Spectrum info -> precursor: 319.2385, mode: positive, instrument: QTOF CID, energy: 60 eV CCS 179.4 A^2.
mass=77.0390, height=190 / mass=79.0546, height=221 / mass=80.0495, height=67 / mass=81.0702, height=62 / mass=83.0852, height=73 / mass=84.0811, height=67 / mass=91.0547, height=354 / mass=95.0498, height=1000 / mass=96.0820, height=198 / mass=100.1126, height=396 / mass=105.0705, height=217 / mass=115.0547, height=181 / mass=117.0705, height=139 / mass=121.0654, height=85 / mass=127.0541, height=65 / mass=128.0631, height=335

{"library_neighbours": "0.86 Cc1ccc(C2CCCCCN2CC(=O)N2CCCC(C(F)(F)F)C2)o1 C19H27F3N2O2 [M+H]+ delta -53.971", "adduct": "[M+H]+", "neutral_mass": "318.2307", "formula": "C19H30N2O2", "smiles": "Cc1ccc(C2CCCCCN2CC(=O)N2CCCC(C)C2)o1"}
